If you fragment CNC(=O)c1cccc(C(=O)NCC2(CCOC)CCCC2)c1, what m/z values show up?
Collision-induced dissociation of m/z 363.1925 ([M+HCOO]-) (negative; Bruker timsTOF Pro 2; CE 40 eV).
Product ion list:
strong (>30%): 134.062 228.139 285.162
medium (5-30%): 317.185
weak (<5%): 162.053
Ion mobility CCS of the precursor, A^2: 189.4
